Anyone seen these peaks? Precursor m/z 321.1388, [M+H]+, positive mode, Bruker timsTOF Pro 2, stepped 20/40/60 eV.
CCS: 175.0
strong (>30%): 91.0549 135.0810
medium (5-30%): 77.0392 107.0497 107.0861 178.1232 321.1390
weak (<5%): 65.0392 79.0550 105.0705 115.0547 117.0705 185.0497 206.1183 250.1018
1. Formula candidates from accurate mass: C23H16N2 (+0.5 ppm), C13H14F2N8 (+1.8 ppm), C15H20N4O2S (+2.6 ppm), C22H21Cl (-5.2 ppm); 48 CHNOPSFCl formulas within 10 ppm
2. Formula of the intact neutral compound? C15H20N4O2S
3. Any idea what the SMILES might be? CCOc1ccccc1CN(C)CC(=O)Nc1nnc(C)s1
